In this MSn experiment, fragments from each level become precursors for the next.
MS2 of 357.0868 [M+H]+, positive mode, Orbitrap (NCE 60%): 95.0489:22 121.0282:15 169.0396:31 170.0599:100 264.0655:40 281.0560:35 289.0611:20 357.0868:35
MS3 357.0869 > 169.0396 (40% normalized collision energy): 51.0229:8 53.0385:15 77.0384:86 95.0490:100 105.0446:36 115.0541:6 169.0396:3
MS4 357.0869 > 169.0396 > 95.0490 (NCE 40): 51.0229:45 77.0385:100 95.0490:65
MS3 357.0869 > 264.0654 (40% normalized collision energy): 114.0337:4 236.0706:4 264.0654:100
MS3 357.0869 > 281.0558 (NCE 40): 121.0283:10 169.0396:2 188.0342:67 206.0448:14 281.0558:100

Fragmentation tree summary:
C21H13N2O4+ -(C11H8O3)-> C10H5N2O+
C21H13N2O4+ -(C6H4)-> C15H9N2O4+
{"formula": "C21H12N2O4", "smiles": "O=c1c2ccccc2oc2nc(-c3ccco3)n(-c3ccccc3)c(=O)c12"}
